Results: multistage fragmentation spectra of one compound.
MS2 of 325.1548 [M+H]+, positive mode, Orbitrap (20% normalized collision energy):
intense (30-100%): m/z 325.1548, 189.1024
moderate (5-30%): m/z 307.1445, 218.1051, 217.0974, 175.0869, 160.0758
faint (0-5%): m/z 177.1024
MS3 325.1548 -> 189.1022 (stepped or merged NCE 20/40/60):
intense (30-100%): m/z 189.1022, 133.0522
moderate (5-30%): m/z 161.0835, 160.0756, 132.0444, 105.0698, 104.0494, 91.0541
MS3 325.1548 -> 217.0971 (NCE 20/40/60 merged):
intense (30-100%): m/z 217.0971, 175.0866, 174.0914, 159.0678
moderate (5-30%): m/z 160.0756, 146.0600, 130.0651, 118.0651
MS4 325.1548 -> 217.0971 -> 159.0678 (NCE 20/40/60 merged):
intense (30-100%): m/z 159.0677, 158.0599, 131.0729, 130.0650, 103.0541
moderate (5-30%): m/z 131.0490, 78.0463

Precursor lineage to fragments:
C19H21N2O3+ -(C8H8O2)-> C11H13N2O+
C19H21N2O3+ -(C7H8O)-> C12H13N2O2+ -(C2H4NO)-> C10H9NO+
{"formula": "C19H20N2O3", "smiles": "Cc1ccc(OCC(=O)NN=C2CCOc3c(C)cccc32)cc1"}
